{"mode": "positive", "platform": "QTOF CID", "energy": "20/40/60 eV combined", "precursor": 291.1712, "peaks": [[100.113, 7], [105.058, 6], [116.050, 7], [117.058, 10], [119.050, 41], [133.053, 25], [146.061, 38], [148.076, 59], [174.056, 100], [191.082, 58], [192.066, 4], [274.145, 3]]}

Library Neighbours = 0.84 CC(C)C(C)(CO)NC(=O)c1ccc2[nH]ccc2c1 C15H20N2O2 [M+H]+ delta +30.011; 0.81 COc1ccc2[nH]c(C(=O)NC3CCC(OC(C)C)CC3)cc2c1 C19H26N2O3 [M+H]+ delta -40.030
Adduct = [M+H]+
Formula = C16H22N2O3
Precursor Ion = C16H23N2O3+
Groups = amide, alcohol, methoxy, benzene ring, indole
Smiles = CCCC(C)(CO)NC(=O)c1cc2cc(OC)ccc2[nH]1
